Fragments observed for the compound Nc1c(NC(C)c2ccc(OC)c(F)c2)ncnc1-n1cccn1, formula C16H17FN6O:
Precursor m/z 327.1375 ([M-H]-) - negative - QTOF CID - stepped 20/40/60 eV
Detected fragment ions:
111.025 4 / 134.047 12 / 144.032 3 / 173.058 3 / 174.066 17 / 185.058 4
256.065 3 / 297.092 47 / 327.138 100
Ion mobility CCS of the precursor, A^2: 181.5
